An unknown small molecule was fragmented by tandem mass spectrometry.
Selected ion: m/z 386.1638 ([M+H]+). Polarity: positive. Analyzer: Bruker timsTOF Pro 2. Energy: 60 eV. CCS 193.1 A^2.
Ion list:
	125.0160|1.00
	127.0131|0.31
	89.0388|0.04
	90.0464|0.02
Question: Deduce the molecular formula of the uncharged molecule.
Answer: C21H24ClN3O2
Question: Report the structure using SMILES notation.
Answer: C(=O)(c1ccc(=O)n(Cc2ccccc2Cl)c1)N1CCC(N2CCCC2)C1
